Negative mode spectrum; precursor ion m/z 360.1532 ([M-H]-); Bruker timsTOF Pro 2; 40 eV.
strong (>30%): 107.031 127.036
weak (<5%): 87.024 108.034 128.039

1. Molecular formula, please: C19H21F2N3O2
2. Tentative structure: Cc1ccc(F)c(C(=O)NC2CCOC2c2ccnn2CC2CC2)c1F
